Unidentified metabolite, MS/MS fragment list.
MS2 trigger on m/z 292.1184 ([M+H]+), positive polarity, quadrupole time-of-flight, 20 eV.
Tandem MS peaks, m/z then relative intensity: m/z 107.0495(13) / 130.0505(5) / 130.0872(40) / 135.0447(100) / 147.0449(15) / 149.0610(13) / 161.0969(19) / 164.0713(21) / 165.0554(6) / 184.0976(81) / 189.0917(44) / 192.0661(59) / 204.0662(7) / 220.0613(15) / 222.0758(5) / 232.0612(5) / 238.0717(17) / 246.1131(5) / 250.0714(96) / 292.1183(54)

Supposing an [M+H]+ ion, M works out to 292.1184 - 1.0073 = 291.1111 Da.
10 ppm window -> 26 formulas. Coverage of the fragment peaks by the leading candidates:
C8H17N7O3S -0.8 ppm, 96%
C15H17NO5 +1.5 ppm, 100%
C9H18N5O4P +5.1 ppm, 97%
C8H14FN7O4 +6.8 ppm, 97%
Formula C15H17NO5 matches the most product ion signal (+1.5 ppm, 8 rings plus double bonds).
Can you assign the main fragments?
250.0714 C12H12NO5+, loss of C3H6
192.0661 C10H10NO3+, loss of C5H8O2
184.0976 C9H14NO3+, loss of C6H4O2
135.0447 C8H7O2+, loss of C7H11NO3
130.0872 C6H12NO2+, loss of C9H6O3
Fragment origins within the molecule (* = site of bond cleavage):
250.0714 *CN(CC(=O)O)C(=O)C1COc2ccccc2O1
184.0976 *CC(*)C(=O)N(CC(=O)O)CC1CC1
135.0447 *C1COc2ccccc2O1
130.0872 *N(CC(=O)O)CC1CC1
Best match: O=C(O)CN(CC1CC1)C(=O)C1COc2ccccc2O1 [C15H17NO5]
